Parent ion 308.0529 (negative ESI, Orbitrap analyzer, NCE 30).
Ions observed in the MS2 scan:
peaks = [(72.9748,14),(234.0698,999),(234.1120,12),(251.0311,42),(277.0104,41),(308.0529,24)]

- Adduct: [M-H]-
- Which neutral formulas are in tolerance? C10H19ClF3NS2 (+0.7 ppm), C13H15N3O2S2 (-1.3 ppm), C13H7N7O3 (-2.8 ppm), C13H10ClF2N5 (+2.9 ppm), C15H16ClNO2S (+3.7 ppm); 36 CHNOPSFCl formulas within 5 ppm
- From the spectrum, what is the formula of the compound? C13H15N3O2S2
- What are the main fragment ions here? 277.0104 C12H9N2O2S2-, 251.0311 C11H11N2OS2-
- Can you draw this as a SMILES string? CNC(=O)CSc1nc2sc3c(c2c(=O)[nH]1)CCCC3
